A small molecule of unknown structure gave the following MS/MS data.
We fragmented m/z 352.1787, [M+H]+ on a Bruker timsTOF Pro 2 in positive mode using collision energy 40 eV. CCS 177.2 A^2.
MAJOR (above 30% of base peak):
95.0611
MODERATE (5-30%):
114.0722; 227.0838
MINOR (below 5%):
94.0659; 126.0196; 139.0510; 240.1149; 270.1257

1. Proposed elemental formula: C16H22FN5O3
2. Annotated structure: n1ccn(C)c1CN1CC(F)CC1CN(C)C(=O)c1cc(OC)no1
